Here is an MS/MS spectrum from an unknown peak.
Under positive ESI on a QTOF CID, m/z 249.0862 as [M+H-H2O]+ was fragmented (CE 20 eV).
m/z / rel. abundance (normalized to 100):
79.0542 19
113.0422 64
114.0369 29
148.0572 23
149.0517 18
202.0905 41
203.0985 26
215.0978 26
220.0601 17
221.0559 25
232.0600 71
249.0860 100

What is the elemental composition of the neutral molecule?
C13H15FN2OS
Connectivity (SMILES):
N#Cc1c(F)cccc1NCC1(O)CCSCC1
Name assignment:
2-fluoro-6-{[(4-hydroxythian-4-yl)methyl]amino}benzonitrile
